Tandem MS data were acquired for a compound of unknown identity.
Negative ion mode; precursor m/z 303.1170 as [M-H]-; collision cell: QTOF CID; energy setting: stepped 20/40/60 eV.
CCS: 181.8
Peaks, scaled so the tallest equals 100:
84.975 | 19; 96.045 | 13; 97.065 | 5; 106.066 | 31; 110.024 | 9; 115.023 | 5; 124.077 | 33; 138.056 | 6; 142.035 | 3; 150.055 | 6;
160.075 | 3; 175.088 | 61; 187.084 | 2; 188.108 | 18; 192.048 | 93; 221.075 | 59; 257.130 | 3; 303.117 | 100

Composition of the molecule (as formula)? C16H20N2O2S
Assigned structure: Cc1ccccc1NC(=O)C1CSCN1C(=O)C1CCC1
